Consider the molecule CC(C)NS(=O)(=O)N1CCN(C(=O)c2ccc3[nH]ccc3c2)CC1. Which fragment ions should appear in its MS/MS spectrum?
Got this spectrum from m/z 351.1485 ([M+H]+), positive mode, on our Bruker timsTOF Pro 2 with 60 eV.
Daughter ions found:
strong (>30%): 116.050 [C8H6N+] 144.045 [C9H6NO+]
medium (5-30%): 89.039
